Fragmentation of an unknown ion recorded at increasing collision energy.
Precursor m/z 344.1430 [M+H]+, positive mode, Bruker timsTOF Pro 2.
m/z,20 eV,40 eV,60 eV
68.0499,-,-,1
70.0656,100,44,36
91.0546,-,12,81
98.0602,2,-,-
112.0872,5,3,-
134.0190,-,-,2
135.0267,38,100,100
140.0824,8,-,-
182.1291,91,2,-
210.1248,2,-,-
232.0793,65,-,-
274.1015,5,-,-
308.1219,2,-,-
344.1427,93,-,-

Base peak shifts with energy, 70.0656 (C4H8N+) first, then 135.0267 (C8H7S+) at the top of the ramp.
1. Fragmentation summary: 232.0793 C13H14NOS+, 182.1291 C9H16N3O+, 135.0267 C8H7S+, 91.0546 C7H7+, 70.0656 C4H8N+
2. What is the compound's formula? C18H21N3O2S
3. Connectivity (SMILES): CC(C)c1nc(C2CCCN2C(=O)C2Cc3ccccc3S2)no1
